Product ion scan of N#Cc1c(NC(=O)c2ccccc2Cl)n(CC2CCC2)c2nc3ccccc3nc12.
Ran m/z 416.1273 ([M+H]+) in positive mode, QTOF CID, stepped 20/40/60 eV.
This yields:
over 30%: 138.995 [C7H4ClO+] | 5 to 30%: 111.000 [C6H4Cl+] / 348.065 [C18H11ClN5O+] / 416.128 [C23H19ClN5O+] | up to 5%: 75.023 [C6H3+] / 211.062 / 279.125 [C16H15N4O+]
